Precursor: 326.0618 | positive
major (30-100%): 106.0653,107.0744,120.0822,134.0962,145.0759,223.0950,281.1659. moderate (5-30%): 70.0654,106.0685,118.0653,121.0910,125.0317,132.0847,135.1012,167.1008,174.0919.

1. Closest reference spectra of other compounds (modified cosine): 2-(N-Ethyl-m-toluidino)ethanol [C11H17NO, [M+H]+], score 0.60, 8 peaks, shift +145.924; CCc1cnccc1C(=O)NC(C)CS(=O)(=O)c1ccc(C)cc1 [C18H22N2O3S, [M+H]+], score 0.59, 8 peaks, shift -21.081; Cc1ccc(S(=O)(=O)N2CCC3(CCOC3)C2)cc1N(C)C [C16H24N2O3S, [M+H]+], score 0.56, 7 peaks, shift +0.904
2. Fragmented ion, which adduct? [M+H]+
3. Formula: C15H16ClNO3S
4. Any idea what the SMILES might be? COc1cc(S(=O)(=O)Nc2ccc(C)cc2C)ccc1Cl
5. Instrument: Bruker timsTOF Pro 2
6. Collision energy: 20/40/60 eV combined
7. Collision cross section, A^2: 186.3
